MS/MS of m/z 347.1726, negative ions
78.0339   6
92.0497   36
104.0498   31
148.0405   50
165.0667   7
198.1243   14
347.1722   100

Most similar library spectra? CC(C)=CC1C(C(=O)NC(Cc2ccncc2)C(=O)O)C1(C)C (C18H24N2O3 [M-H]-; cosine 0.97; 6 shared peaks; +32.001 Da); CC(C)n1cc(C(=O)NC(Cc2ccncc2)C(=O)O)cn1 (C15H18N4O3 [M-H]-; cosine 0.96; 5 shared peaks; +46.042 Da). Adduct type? [M-H]-. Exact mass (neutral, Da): 348.1798. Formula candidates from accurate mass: C17H24N4O4 (+0.3 ppm), C14H28ClF3N2O2 (+2.1 ppm), C20H23F3N2 (-4.2 ppm), C19H28ClF3 (-9.4 ppm); 38 CHNOPSFCl formulas within 10 ppm. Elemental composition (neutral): C17H24N4O4. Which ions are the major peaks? 148.0405 C8H6NO2-; 104.0498 C7H6N-; 92.0497 C6H6N-. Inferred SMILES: CN(C)C(=O)N1CCC(C(=O)NC(Cc2ccncc2)C(=O)O)CC1. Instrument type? Bruker timsTOF Pro 2. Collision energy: 20/40/60 eV combined. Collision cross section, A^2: 203.4.
